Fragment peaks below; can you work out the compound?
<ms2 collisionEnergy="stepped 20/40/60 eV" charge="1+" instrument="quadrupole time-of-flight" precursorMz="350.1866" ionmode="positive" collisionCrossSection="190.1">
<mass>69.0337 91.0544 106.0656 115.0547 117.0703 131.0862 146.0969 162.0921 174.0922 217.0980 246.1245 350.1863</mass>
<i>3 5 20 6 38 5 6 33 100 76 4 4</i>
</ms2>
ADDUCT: [M+H]+
FORMULA: C21H23N3O2
SMILES: c1(CNC(=O)N2CCC2c2ccccc2)ccc(N2CCCC2=O)cc1
